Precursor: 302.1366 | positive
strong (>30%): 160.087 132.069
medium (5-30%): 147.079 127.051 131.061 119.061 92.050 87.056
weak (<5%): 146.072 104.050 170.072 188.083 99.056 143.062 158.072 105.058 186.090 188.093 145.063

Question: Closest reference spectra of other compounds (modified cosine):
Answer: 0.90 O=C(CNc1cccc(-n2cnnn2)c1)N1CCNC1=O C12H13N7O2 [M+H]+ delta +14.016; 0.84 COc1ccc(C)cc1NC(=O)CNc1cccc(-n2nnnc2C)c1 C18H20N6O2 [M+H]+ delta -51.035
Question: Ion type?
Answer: [M+H]+
Question: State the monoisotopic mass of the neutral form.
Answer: 301.1287
Question: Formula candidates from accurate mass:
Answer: C10H16FN7O3 (-1.8 ppm), C13H15N7O2 (+2.0 ppm), C12H19N3O6 (+6.4 ppm), C15H24ClNOS (+8.7 ppm), C21H16FN (+8.8 ppm); 33 CHNOPSFCl formulas within 10 ppm
Question: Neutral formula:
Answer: C13H15N7O2
Question: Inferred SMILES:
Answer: Cc1nnnn1-c1cccc(NCC(=O)N2CCNC2=O)c1
Question: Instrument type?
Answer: Bruker timsTOF Pro 2
Question: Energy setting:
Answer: 40 eV
Question: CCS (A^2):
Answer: 174.2
